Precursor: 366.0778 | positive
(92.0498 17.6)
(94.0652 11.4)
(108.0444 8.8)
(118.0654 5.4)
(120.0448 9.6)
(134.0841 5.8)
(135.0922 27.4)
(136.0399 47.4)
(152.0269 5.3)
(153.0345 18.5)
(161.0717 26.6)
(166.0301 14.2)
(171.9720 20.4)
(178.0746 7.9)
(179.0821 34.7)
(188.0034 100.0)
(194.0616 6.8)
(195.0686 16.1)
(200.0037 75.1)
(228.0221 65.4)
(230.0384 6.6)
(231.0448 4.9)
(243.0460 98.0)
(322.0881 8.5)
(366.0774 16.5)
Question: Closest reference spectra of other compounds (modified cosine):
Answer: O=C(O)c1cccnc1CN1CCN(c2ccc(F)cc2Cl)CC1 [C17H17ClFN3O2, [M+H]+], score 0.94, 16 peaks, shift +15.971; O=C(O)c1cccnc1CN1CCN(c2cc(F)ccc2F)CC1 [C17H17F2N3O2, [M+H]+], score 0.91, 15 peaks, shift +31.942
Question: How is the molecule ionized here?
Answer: [M+H]+
Question: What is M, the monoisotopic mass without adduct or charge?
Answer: 365.0698
Question: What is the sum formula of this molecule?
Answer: C17H17Cl2N3O2
Question: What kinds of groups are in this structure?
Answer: carboxylic acid; tertiary amine; aniline nitrogen; benzene ring; pyridine; piperazine; aryl chloride
Question: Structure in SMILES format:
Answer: O=C(O)c1cccnc1CN1CCN(c2ccc(Cl)cc2Cl)CC1
Question: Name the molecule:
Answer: 2-{[4-(2,4-dichlorophenyl)piperazin-1-yl]methyl}pyridine-3-carboxylic acid
Question: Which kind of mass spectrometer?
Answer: Bruker timsTOF Pro 2
Question: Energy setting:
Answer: 40 eV
Question: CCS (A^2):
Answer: 185.6
